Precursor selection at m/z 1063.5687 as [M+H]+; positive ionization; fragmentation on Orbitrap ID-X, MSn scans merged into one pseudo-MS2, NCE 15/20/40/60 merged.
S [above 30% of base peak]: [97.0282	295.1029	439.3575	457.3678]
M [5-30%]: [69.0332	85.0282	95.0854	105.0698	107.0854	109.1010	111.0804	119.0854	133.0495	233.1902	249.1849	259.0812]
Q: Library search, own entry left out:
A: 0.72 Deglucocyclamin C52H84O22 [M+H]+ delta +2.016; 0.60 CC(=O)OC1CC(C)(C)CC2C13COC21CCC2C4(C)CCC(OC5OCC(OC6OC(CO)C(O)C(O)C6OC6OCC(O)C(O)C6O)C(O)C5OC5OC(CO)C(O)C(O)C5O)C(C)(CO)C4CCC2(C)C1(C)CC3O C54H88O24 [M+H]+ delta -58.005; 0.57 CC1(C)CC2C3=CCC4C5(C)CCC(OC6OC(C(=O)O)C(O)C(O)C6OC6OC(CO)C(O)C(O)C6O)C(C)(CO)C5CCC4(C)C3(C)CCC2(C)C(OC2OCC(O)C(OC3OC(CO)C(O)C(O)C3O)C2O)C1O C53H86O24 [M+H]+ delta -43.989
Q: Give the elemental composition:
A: C52H86O22
Q: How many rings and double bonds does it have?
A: 10
Q: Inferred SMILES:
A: CC1(C)CCC23COC4(CCC5C6(C)CCC(OC7OCC(OC8OC(CO)C(O)C(O)C8OC8OCC(O)C(O)C8O)C(O)C7OC7OC(CO)C(O)C(O)C7O)C(C)(CO)C6CCC5(C)C4(C)CC2O)C3C1
Q: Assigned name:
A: desglucoanagalloside B
